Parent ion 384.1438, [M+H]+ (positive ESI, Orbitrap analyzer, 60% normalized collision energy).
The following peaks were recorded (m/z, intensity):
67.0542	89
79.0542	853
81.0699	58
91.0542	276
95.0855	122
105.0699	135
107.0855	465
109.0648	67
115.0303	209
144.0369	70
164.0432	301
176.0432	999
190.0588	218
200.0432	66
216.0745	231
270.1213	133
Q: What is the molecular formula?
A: C17H17F4N5O
Q: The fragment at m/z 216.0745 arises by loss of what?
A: C8H9FN2O
Q: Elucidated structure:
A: C(Oc1ncc(F)cn1)C12CCCC1CN(c1ccc(C(F)(F)F)nn1)C2
Q: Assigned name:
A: 3-(3a-{[(5-fluoropyrimidin-2-yl)oxy]methyl}-octahydrocyclopenta[c]pyrrol-2-yl)-6-(trifluoromethyl)pyridazine
